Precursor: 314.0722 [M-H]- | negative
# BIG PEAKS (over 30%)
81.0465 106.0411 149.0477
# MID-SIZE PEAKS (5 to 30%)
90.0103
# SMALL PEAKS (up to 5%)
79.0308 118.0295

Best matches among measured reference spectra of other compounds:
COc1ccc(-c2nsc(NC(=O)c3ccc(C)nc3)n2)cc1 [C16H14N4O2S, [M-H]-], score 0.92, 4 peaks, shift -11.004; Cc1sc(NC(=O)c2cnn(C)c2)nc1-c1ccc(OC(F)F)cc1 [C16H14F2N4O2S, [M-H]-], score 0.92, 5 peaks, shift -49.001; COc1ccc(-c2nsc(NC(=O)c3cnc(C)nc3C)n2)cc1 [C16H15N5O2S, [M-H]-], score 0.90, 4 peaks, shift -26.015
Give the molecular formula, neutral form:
C14H13N5O2S
Fragment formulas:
106.0411 C5H4N3-; 90.0103 C4N3-; 81.0465 C4H5N2-; 79.0308 C4H3N2-
Substructures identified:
amide, methoxy, benzene ring, pyrazole
Molecular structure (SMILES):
COc1ccc(-c2nsc(NC(=O)c3cnn(C)c3)n2)cc1
Which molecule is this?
N-[3-(4-methoxyphenyl)-1,2,4-thiadiazol-5-yl]-1-methyl-1H-pyrazole-4-carboxamide
MS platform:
Bruker timsTOF Pro 2
Collision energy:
60 eV
Collision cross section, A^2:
178.4
